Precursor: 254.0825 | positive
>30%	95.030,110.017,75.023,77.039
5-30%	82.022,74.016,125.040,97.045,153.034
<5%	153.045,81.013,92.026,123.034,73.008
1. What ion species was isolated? [M+H]+
2. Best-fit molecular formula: C12H12FNO4
3. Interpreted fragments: 110.017 C6H3FO+; 95.030 C6H4F+; 75.023 C6H3+
4. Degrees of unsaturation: 7
5. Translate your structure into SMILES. COc1cc(C(=O)NC2(C(=O)O)CC2)ccc1F
6. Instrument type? Bruker timsTOF Pro 2
7. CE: 60 eV
8. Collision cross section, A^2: 152.5
